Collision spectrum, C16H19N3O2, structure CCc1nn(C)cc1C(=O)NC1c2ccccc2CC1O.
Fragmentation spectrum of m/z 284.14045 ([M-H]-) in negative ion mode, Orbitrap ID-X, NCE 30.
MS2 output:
41.99807: 18 [CNO-]; 44.99771: 5; 109.07661: 13 [C6H9N2-]; 118.06568: 38 [C8H8N-]; 146.06055: 7 [C9H8NO-]; 152.08225: 86 [C7H10N3O-]; 156.04472: 14 [C10H6NO-]; 256.14475: 66 [C15H18N3O-]; 266.12921: 100 [C16H16N3O-]
